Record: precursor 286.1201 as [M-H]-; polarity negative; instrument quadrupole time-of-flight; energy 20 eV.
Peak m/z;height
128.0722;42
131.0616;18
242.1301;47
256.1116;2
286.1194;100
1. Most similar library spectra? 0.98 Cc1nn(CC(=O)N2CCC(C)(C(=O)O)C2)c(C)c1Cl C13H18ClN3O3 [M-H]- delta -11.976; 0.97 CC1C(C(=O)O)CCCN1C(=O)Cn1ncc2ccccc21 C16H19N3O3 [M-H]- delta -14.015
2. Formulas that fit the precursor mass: C15H17N3O3 (+1.3 ppm), C13H19F2N3S (+2.1 ppm), C13H22NO4P (-4.4 ppm), C9H19F2N3O5 (-6.6 ppm), C13H14FN7 (-7.3 ppm); 29 CHNOPSFCl formulas within 10 ppm
3. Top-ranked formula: C15H17N3O3
4. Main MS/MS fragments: 242.1301 C14H16N3O-; 131.0616 C8H7N2-; 128.0722 C6H10NO2-
5. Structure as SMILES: C(=O)(O)C1(C)CCN(C(=O)Cn2ncc3ccccc32)C1
